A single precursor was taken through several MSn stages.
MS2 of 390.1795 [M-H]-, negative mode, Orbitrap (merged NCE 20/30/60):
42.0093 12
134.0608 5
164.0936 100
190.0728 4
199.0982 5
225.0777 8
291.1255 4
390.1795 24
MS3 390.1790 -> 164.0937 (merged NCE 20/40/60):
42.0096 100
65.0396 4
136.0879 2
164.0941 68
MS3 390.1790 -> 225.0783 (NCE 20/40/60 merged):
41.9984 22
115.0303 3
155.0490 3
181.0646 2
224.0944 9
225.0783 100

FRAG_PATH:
C19H20N9O- -(C12H10N4O)-> C7H10N5-
C19H20N9O- -(C7H11N5)-> C12H9N4O-
Q: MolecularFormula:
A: C19H21N9O
Q: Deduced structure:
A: CC1=C(C(=O)Nc2cccc(-c3n[nH]c(C4CC4)n3)c2)C(C)n2nnnc2N1C
